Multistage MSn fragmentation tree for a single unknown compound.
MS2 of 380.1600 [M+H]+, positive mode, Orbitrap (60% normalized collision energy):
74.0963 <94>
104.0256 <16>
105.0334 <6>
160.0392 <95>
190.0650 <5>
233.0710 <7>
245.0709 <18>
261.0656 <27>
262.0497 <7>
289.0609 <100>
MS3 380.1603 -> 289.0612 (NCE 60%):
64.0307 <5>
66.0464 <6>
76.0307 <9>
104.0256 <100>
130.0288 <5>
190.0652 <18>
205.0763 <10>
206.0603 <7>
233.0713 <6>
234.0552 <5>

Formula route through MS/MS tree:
C21H22N3O4+ -(C4H13NO)-> C17H9N2O3+
Based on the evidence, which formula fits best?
C21H21N3O4
Resolved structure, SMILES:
CCN(CC)C(=O)c1ccccc1NC(=O)CN1C(=O)c2ccccc2C1=O
What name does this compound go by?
2-{[(1,3-dioxo-1,3-dihydro-2H-isoindol-2-yl)acetyl]amino}-N,N-diethylbenzamide
